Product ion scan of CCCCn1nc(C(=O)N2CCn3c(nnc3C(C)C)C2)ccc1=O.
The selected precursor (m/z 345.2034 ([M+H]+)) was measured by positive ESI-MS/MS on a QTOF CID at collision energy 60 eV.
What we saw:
(77.0394 3%), (94.0653 5%), (95.0138 100%), (95.0250 48%) [C4H3N2O+], (97.0399 4%) [C4H5N2O+], (122.0350 4%) [C5H4N3O+], (122.0721 4%) [C6H8N3+], (123.0198 47%) [C5H3N2O2+], (124.0873 18%) [C6H10N3+], (125.0946 9%), (138.1032 22%) [C7H12N3+], (139.0513 4%) [C6H7N2O2+], (139.0980 3%) [C6H11N4+], (150.1025 4%) [C8H12N3+], (151.0979 13%) [C7H11N4+], (165.1138 16%) [C8H13N4+], (166.0613 7%) [C7H8N3O2+], (166.1214 4%), (167.1287 5%) [C8H15N4+], (179.0820 12%) [C9H11N2O2+]
